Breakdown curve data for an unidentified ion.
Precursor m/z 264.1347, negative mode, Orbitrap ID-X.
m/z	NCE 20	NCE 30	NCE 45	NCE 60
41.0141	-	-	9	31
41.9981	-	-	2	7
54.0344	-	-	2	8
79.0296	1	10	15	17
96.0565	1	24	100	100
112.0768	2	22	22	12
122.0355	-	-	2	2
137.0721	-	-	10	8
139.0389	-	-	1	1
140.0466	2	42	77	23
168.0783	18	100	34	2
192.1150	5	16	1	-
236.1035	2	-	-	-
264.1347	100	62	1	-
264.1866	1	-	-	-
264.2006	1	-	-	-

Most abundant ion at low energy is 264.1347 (C13H18N3O3-); at high energy it is 96.0565 (C4H6N3-).
ADDUCT	[M-H]-
FORMULA	C13H19N3O3
SMILES	CCOC(=O)c1[nH]nc(NC(=O)C(C)C2CC2)c1C
